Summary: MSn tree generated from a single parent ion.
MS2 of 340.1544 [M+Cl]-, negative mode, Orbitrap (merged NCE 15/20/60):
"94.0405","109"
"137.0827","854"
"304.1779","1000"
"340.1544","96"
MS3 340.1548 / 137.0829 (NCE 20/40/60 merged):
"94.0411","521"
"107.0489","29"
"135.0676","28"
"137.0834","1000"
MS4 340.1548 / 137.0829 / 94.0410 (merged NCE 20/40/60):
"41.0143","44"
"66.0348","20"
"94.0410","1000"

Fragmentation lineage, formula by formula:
C15H23ClN5O2-, minus C9H14ClNO2 gives C6H9N4-, minus C2H5N gives C4H4N3-
Question: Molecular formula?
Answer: C15H23N5O2
Question: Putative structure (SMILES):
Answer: CC(=O)NC1(C(=O)N2CCC(c3ncn[nH]3)C2)CCCCC1
